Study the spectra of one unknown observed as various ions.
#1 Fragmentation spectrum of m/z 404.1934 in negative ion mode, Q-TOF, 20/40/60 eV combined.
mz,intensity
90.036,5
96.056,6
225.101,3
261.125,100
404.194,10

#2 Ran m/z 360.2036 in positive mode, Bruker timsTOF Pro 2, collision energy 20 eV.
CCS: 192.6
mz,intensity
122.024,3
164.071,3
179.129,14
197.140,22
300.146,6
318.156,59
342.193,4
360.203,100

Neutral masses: 359.1952 from 404.1934 as [M+HCOO]-; 359.1963 from 360.2036 as [M+H]+.
Formula	C18H25N5O3
Fragments	from the [M+H]+ precursor, 342.193 C18H24N5O2+, 318.156 C15H20N5O3+, 300.146 C15H18N5O2+, 197.140 C9H17N4O+, 179.129 C9H15N4+
Smiles	C(c1nncn1C)C1(O)CCCN(C(=O)c2ccc(OC(C)C)nc2)C1
